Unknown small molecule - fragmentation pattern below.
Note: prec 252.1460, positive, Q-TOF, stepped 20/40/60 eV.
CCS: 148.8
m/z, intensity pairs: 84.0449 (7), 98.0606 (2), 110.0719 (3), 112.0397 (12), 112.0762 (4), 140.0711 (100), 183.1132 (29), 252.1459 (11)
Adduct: [M+H]+
Formula: C11H17N5O2
Smiles: CN1CC(C(=O)NCCCn2cncn2)CC1=O
